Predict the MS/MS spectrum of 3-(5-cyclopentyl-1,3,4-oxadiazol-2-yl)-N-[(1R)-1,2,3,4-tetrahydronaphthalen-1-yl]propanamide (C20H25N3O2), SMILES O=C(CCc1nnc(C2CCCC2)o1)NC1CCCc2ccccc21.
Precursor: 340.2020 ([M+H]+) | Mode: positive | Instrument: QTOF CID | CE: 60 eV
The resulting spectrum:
data = [
    (131.0864, 100.0),
    (91.0546, 80.2),
    (116.0629, 20.5),
    (129.0707, 15.4),
    (115.0550, 7.3),
    (103.0550, 2.9),
    (193.0997, 2.8),
    (114.0666, 2.3),
    (100.0396, 2.0)
]
Collision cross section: 194.1
